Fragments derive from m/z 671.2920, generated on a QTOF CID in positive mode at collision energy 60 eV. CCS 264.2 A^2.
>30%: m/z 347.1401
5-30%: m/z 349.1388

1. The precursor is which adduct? [2M+Na]+
2. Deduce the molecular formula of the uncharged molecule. C16H24N2O3S
3. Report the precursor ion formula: C32H48N4NaO6S2+
